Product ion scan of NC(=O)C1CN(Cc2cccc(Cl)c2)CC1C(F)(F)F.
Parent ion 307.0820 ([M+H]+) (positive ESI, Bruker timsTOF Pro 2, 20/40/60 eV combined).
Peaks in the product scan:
strong (>30%): 125.016 307.082 [C13H15ClF3N2O+]
medium (5-30%): 290.056 [C13H12ClF3NO+] 89.040 99.001
weak (<5%): 181.059
